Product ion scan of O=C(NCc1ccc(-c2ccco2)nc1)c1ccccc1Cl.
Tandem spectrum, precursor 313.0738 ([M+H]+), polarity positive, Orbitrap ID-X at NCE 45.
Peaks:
313.074 47 C17H14ClN2O2+
295.063 5 C17H12ClN2O+
285.079 5 C16H14ClN2O+
176.071 4
173.071 3 C10H9N2O+
159.068 4
158.060 100 C10H8NO+
146.060 3 C9H8NO+
138.994 88 C7H4ClO+
130.065 34 C9H8N+
